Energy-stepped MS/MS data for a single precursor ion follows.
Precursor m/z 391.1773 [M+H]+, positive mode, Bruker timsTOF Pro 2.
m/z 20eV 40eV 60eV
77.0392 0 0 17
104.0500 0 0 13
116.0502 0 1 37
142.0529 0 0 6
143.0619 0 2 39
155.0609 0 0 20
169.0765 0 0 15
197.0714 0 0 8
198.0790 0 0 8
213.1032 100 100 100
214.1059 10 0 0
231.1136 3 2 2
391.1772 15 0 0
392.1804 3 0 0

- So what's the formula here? C22H22N4O3
- Structural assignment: N1C(=O)C(C)Oc2ccc(NC(=O)c3cc(C(C)C)n(-c4ccccc4)n3)cc21
- Compound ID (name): N-(2-methyl-3-oxo-3,4-dihydro-2H-1,4-benzoxazin-6-yl)-1-phenyl-5-(propan-2-yl)-1H-pyrazole-3-carboxamide
